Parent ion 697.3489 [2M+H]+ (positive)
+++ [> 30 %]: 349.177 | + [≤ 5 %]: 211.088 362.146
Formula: C19H20N6O
Fragments: 349.177 C19H21N6O+
Smiles: O=C(NCc1nnc2n1CCC2)c1cc(C2CC2)nn1-c1ccccc1
Instrument: Bruker timsTOF Pro 2
Collision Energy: 40 eV
Ccs: 249.3
